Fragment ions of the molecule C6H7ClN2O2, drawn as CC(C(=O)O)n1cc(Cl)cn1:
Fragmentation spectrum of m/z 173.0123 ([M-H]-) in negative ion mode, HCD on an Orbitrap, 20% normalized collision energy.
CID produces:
strong (>30%): 173.0121 [C6H6ClN2O2-] 129.0222 [C5H6ClN2-] 100.9908 [C3H2ClN2-]
medium (5-30%): 102.0113
weak (<5%): 127.0067 [C5H4ClN2-]
